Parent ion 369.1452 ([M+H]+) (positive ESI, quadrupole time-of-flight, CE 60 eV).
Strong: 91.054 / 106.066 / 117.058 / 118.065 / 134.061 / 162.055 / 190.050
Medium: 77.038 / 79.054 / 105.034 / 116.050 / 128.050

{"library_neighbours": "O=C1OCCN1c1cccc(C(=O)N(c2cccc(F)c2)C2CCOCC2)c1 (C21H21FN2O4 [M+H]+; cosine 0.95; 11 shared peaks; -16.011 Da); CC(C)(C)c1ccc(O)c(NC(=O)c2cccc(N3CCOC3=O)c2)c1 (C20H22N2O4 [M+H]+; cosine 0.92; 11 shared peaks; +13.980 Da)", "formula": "C20H20N2O5", "smiles": "N1(c2cccc(C(=O)Nc3cccc(CCOC(C)=O)c3)c2)CCOC1=O"}
